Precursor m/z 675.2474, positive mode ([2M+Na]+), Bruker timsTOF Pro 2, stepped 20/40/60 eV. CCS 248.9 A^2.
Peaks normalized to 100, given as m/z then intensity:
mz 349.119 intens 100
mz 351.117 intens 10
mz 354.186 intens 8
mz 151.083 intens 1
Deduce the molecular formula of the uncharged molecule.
C15H22N2O4S
Annotated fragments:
349.119 C15H22N2NaO4S+
